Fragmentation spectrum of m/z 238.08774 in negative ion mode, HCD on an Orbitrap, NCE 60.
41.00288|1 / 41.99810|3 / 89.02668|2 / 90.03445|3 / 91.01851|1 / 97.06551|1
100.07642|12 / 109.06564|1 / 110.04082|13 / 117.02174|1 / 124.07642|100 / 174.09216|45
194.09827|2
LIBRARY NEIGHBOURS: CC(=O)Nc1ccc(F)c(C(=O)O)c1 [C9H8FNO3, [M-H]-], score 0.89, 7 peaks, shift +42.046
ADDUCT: [M-H]-
CANDIDATE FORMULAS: C7H15ClFN5O (+0.4 ppm), C6H15FN5O2P (+1.2 ppm), C15H13NO2 (+1.6 ppm), C10H16F3NS (-2.3 ppm), C12H14FNO3 (-3.2 ppm); 8 CHNOPSFCl formulas within 5 ppm
FORMULA: C12H14FNO3
FRAGMENTS: 174.09216 C11H12NO-, 110.04082 C6H5FN-, 100.07642 C5H10NO-
DIAGNOSTIC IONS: 41.99810 = cyanate
SMILES: CC(C)(C)C(=O)Nc1ccc(F)c(C(=O)O)c1
